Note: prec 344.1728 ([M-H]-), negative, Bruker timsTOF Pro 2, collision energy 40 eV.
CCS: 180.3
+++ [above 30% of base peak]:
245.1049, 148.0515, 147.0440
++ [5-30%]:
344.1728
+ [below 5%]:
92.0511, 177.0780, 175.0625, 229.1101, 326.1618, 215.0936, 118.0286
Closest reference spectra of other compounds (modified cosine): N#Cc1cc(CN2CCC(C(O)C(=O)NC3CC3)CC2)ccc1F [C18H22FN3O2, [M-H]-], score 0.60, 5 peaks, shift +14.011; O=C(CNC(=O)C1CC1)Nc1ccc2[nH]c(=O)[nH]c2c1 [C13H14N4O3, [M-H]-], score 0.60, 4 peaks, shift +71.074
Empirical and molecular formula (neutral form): C17H23N5O3
Predicted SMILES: c1c(CN2CCCC(O)(C(=O)N3CCCC3)C2)[nH]c2ccnn2c1=O
